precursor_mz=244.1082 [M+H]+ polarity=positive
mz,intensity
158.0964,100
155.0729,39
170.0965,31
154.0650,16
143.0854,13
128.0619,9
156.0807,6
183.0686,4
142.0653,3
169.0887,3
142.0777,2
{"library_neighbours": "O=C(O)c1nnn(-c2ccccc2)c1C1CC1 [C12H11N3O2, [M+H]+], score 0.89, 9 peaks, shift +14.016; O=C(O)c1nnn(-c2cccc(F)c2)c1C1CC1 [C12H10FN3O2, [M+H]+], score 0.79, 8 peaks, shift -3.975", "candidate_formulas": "C5H15ClFN7O (-0.6 ppm), C13H13N3O2 (+0.6 ppm), C8H16F3N3S (-3.2 ppm), C10H14FN3O3 (-4.1 ppm); 7 CHNOPSFCl formulas within 5 ppm", "formula": "C13H13N3O2", "precursor_ion": "C13H14N3O2+", "smiles": "Cc1ccc(-n2nnc(C(=O)O)c2C2CC2)cc1", "instrument": "Orbitrap ID-X", "collision_energy": "NCE 30%"}
